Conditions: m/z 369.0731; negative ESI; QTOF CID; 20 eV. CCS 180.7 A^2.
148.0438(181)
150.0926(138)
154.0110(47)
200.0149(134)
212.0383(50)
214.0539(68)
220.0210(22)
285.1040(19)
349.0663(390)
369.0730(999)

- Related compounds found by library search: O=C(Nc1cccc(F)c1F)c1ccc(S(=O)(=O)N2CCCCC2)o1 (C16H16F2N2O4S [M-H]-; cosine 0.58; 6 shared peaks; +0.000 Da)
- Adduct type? [M-H]-
- Neutral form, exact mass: 370.0799
- Formula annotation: C16H16F2N2O4S
- Propose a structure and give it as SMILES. O=C(Nc1ccc(F)cc1F)c1ccc(S(=O)(=O)N2CCCCC2)o1
